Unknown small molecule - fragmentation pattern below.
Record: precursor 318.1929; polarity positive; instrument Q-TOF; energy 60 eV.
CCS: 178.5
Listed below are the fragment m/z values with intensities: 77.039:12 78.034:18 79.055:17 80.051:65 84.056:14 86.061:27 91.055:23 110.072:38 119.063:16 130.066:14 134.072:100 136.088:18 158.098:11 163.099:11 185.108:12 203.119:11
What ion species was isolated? [M+H]+. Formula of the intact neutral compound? C16H23N5O2. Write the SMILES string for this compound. COC1CC(c2nc(C)n[nH]2)N(Cc2noc3c2CCCC3)C1.
